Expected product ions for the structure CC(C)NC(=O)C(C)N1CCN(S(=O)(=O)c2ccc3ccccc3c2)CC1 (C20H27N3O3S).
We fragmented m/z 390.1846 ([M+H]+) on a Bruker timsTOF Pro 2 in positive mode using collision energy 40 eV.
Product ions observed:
strong (>30%): 303.1168
medium (5-30%): 97.0770 112.1003
weak (<5%): 99.0926 111.0927 113.1080 127.0875
CCS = 201.9
